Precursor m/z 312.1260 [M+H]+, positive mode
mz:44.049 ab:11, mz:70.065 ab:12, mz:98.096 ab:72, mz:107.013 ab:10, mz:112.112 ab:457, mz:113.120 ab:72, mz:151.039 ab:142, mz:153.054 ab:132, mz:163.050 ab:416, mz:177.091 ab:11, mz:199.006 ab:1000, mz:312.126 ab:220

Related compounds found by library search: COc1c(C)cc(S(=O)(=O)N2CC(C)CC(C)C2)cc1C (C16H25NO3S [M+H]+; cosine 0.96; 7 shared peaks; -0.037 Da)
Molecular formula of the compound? C15H21NO4S
Main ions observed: 199.006 C8H7O4S+; 113.120 C7H15N+; 112.112 C7H14N+; 98.096 C6H12N+
The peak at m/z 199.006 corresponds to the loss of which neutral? C7H15N
Which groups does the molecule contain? sulfonamide; benzene ring; piperidine
Canonical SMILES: CC1CC(C)CN(S(=O)(=O)c2ccc3c(c2)OCCO3)C1
MS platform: Orbitrap ID-X
Collision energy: NCE 30%
